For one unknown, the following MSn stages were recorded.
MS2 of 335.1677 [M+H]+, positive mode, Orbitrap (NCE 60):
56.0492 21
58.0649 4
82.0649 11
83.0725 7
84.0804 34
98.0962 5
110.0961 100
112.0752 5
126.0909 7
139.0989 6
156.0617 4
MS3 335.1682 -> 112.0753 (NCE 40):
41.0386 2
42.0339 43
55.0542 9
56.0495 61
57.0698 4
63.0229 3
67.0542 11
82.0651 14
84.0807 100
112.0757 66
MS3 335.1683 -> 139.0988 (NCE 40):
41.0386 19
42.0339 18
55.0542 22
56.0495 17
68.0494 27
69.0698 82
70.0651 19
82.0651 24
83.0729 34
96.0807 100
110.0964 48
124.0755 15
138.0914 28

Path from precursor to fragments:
C17H21F2N4O+ -(C11H11F2N3)-> C6H10NO+
1. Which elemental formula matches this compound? C17H20F2N4O
2. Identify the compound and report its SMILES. c1cnn(C2CCCN(C(C)C(=O)Nc3ccc(F)c(F)c3)C2)c1
